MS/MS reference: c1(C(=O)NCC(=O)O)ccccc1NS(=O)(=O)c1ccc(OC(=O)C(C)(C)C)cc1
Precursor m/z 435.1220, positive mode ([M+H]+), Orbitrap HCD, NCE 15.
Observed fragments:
57.0698 (49), 120.0444 (8), 149.0709 (5), 177.0659 (52), 276.0326 (11), 360.0898 (100), 417.1105 (4), 435.1215 (10)
